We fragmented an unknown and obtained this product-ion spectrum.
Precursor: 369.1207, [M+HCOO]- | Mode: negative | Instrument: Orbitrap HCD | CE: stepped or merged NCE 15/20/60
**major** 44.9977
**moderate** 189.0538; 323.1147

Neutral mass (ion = [M+HCOO]-): 369.1207 - 44.9982 = 324.1225 Da.
My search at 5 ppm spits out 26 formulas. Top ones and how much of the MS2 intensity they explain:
C17H16N4O3 +0.8 ppm, 100%
C10H16N10OS -1.3 ppm, 100%
C15H18F2N4S +1.5 ppm, 100%
C14H17FN4O4 -2.7 ppm, 100%
C9H20N6O5S +2.8 ppm, 100%
Parsimony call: C17H16N4O3 (+0.8 ppm, RDBE 12) beats C10H16N10OS, which covers the fragments equally but needs more heteroatom kinds.
Interpretation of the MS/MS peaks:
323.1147 C17H15N4O3-, loss of formic acid from the adduct (CH2O2)
189.0538 C9H7N3O2-, loss of C9H10NO3
Proposed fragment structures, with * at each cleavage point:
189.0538 *NC(=O)c1cn(C)nc1-c1ccoc1
We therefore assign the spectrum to Cn1cc(C(=O)NCc2ccc(C(N)=O)cc2)c(-c2ccoc2)n1, a compound of formula C17H16N4O3.
